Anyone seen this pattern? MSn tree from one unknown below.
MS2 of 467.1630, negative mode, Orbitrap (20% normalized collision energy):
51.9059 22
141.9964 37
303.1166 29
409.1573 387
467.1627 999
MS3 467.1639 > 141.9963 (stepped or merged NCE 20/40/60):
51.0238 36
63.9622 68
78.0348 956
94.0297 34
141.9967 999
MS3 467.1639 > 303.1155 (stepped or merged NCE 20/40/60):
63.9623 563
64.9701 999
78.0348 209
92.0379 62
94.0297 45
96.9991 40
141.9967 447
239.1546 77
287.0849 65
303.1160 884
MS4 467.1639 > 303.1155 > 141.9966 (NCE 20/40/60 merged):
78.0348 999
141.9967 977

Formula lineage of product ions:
C25H27N2O5S- -(C20H23NO3)-> C5H4NO2S-
Note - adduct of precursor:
[M-H]-
Deduce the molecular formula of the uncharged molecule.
C25H28N2O5S
Give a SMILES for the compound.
S(=O)(=O)(c1cccnc1)N(Cc1ccc(C(C)(C)C)cc1)Cc1cccc(OCC(=O)O)c1
So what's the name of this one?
Evatanepag
